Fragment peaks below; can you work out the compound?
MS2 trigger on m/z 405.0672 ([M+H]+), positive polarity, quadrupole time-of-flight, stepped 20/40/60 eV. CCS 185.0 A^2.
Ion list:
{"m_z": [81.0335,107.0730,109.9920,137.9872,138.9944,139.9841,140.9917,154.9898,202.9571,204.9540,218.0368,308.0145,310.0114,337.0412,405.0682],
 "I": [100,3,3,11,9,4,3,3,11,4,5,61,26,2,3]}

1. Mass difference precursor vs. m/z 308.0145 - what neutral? C5H7NO
2. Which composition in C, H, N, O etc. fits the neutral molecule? C19H17ClN2O4S
3. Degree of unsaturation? 12
4. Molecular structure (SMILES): CN(c1ccccc1)S(=O)(=O)c1ccc(Cl)c(C(=O)NCc2ccco2)c1
